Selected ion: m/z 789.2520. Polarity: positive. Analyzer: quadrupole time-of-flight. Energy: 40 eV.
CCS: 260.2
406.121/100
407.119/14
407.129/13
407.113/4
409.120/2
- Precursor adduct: [2M+Na]+
- Neutral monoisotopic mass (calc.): 383.1315
- Predicted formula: C17H22FN3O4S
- Main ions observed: 406.121 C17H22FN3NaO4S+
